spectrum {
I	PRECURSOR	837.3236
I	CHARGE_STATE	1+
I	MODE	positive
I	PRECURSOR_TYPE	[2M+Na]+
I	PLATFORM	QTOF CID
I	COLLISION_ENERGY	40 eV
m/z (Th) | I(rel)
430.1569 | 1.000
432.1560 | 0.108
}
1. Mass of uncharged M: 407.1667
2. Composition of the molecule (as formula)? C23H25N3O2S
3. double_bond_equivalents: 13
